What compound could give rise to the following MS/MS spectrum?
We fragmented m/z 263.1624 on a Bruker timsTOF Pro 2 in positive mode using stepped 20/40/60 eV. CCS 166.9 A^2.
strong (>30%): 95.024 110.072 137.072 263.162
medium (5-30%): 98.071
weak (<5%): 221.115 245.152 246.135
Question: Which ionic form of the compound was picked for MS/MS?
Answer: [M+H]+
Question: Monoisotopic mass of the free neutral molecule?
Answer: 262.1542
Question: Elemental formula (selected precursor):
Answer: C12H19N6O+
Question: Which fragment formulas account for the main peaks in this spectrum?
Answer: 137.072 C7H9N2O+, 110.072 C5H8N3+, 98.071 C4H8N3+, 95.024 C4H3N2O+
Question: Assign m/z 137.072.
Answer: C7H9N2O+
Question: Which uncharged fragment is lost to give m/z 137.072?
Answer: C5H10N4
Question: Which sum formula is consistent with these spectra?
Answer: C12H18N6O
Question: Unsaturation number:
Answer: 7
Question: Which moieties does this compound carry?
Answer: amide; pyrazole
Question: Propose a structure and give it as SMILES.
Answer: Cc1nnc(CNC(=O)c2ccn(C(C)C)n2)n1C
